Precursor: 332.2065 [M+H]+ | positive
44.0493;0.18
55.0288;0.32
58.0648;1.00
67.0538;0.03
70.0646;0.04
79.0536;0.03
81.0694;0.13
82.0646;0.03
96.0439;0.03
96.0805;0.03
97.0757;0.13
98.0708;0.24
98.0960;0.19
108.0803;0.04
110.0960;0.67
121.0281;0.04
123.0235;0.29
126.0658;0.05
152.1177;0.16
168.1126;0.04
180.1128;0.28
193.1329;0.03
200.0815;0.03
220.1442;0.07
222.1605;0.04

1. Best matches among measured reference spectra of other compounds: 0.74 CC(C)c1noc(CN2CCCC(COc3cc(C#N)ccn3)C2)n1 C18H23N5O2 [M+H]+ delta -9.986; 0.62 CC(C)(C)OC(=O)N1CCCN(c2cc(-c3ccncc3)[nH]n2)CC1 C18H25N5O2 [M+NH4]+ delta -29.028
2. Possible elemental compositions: C16H29NO6 (-0.8 ppm), C12H26ClN9 (-2.3 ppm), C17H25N5O2 (-4.8 ppm); 9 CHNOPSFCl formulas within 5 ppm
3. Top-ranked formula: C17H25N5O2
4. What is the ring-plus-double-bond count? 8
5. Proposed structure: Cc1cnc(OCC2CCCN(Cc3nc(C(C)C)no3)C2)nc1
6. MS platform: Orbitrap ID-X
7. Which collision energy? NCE 60
